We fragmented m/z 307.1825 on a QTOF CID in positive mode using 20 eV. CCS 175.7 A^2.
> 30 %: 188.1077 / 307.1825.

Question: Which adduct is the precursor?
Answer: [M+H]+
Question: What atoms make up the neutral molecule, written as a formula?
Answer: C17H23FN2O2
Question: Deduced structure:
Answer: O=C(c1ccc(N2CCCCC2)cc1)N1CC(F)CC1CO
